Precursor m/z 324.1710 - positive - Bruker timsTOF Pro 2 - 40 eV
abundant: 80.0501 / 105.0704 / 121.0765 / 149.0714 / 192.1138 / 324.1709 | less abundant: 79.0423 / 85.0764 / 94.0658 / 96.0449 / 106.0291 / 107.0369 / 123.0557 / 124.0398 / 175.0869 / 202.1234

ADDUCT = [M+H]+
FORMULA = C19H21N3O2
SMILES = Cc1ccccc1CC(=O)N1CCN(C(=O)c2ccncc2)CC1
